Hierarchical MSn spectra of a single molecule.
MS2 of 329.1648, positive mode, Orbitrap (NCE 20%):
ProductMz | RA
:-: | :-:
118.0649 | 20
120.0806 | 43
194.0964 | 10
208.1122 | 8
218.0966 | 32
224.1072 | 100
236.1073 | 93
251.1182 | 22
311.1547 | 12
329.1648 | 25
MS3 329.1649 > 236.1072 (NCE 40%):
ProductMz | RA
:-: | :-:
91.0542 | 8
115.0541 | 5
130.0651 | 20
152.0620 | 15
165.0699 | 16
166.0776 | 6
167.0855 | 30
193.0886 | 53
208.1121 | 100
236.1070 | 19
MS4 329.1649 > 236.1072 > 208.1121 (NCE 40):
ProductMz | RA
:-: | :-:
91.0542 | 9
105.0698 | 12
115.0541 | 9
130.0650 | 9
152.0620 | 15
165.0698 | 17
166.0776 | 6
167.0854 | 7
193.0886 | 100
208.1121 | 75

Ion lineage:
C22H21N2O+ -(C6H7N)-> C16H14NO+ -(CO)-> C15H14N+
- Adduct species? [M+H]+
- Molecular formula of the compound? C22H20N2O
- SMILES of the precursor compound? O=C(c1ccccc1)C1N(c2ccccc2)CCN1c1ccccc1
